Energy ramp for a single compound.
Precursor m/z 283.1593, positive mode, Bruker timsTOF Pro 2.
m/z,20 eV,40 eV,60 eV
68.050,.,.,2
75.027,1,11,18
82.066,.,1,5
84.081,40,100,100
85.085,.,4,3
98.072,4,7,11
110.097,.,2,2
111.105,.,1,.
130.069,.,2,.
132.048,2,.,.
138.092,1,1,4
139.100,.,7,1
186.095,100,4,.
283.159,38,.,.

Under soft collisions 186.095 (C9H16NOS+) leads; under hard collisions 84.081 (C5H10N+) leads.
1. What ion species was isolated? [M+H]+
2. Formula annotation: C13H22N4OS
3. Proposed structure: CSC(C)C(=O)N1CCCC(n2nc(C)nc2C)C1
4. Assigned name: 1-[3-(3,5-dimethyl-1H-1,2,4-triazol-1-yl)piperidin-1-yl]-2-(methylsulfanyl)propan-1-one
